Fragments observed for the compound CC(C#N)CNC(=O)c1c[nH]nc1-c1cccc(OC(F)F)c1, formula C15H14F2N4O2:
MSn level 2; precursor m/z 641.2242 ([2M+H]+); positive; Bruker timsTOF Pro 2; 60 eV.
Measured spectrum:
- big peaks [> 30 %]: 224.0823
- mid-size peaks [5–30 %]: 169.0402	186.0673	187.0507	237.0475	252.0772	253.1093
- small peaks [≤ 5 %]: 189.0468	281.1037
CCS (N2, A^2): 239.5
